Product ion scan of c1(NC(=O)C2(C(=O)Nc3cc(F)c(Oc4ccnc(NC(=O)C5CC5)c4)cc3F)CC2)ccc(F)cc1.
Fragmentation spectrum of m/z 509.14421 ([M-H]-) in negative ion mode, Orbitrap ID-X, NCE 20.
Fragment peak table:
strong, above 30% of base peak:
509.14286 [C26H20F3N4O4-]
medium, 5-30%:
352.10883
weak, below 5%:
304.08927 [C18H11FN3O-], 489.13672 [C26H19F2N4O4-]
